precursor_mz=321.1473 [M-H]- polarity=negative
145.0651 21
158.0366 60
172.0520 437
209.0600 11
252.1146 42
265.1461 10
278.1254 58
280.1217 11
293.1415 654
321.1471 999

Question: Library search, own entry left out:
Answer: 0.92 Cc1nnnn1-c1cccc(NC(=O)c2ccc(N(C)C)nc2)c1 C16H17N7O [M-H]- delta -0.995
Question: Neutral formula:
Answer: C17H18N6O
Question: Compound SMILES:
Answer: C(=O)(Nc1cccc(-n2nnnc2C)c1)c1cccc(C(C)C)n1
Question: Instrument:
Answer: Bruker timsTOF Pro 2
Question: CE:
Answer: 20 eV
Question: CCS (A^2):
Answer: 185.7
